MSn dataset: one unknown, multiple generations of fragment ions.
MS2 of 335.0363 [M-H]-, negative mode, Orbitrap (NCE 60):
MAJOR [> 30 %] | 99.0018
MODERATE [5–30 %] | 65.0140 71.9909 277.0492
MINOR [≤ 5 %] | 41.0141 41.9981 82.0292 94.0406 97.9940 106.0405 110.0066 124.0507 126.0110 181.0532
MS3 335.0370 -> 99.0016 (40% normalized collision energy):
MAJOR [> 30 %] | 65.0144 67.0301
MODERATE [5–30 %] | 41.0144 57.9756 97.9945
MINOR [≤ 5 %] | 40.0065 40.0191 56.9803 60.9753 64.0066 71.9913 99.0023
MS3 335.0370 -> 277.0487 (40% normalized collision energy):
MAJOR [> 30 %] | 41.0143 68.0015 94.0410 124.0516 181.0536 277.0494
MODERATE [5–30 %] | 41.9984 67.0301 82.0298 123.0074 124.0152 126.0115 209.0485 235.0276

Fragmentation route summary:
C14H12ClN4O2S- -(C11H9ClN2O2)-> C3H3N2S-
C14H12ClN4O2S- -(C2H2S)-> C12H10ClN4O2-
1. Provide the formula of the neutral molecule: C14H13ClN4O2S
2. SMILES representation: O=C(CN1CCN(c2cccc(Cl)c2)C1=O)Nc1nccs1
